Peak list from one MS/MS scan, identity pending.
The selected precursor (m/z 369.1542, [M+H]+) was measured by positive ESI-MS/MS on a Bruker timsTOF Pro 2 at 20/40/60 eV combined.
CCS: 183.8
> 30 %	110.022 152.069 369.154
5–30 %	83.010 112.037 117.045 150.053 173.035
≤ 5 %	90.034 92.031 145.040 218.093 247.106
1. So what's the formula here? C17H19F3N4O2
2. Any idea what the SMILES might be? c1(C(=O)N(CC)C2CCN(CC(F)(F)F)C2)coc(-c2cccnc2)n1
